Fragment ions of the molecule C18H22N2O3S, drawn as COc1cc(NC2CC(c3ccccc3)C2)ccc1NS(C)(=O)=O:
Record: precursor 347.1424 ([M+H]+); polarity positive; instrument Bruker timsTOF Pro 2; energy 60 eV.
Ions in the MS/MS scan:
91.055 : 100; 116.062 : 20; 115.055 : 13; 129.070 : 9; 95.061 : 8
131.086 : 8; 123.055 : 6; 128.062 : 4; 103.055 : 4; 92.050 : 3
173.986 : 2
